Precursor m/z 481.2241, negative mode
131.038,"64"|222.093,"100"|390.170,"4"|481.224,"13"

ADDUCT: [M-H]-
CANDIDATE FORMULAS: C29H30N4O3 (-0.9 ppm), C20H32FN8O3P (-1.1 ppm), C19H36F5N2O4P (-4.0 ppm); 205 CHNOPSFCl formulas within 10 ppm
FORMULA: C29H30N4O3
FRAGMENTS: 390.170 C22H22N4O3-, 222.093 C15H12NO-
GROUPS: amide; lactam; tertiary amine; benzene ring; piperazine
SMILES: O=C(NCC(=O)N1CCN(Cc2ccccc2)CC1)C1c2ccccc2C(=O)N1Cc1ccccc1
NAME: 2-benzyl-N-[2-(4-benzylpiperazin-1-yl)-2-oxoethyl]-3-oxo-2,3-dihydro-1H-isoindole-1-carboxamide
INSTRUMENT: Bruker timsTOF Pro 2
COLLISION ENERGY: stepped 20/40/60 eV
CCS: 218.8
